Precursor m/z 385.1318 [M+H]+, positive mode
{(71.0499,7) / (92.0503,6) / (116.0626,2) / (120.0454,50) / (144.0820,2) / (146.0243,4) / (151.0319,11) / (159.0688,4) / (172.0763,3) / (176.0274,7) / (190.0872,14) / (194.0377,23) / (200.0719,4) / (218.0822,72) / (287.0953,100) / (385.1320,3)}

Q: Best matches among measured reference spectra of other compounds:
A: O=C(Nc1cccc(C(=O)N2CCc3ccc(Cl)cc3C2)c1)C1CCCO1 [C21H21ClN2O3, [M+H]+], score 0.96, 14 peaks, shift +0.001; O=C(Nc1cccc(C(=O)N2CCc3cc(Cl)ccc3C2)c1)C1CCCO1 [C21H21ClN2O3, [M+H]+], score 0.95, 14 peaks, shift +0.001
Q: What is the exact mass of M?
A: 384.1241
Q: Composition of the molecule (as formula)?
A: C21H21ClN2O3
Q: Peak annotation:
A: 287.0953 C16H16ClN2O+; 218.0822 C12H12NO3+; 194.0377 C10H9ClNO+; 190.0872 C11H12NO2+; 176.0274 C10H7ClN+; 151.0319 C9H8Cl+; 120.0454 C7H6NO+; 71.0499 C4H7O+
Q: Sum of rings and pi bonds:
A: 12
Q: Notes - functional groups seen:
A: amide; benzene ring; aryl chloride
Q: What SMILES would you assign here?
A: O=C(Nc1cccc(C(=O)N2CCc3c(Cl)cccc3C2)c1)C1CCCO1
Q: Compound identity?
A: N-[3-(5-chloro-1,2,3,4-tetrahydroisoquinoline-2-carbonyl)phenyl]oxolane-2-carboxamide
Q: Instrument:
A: Bruker timsTOF Pro 2
Q: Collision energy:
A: 40 eV
Q: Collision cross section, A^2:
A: 196.8
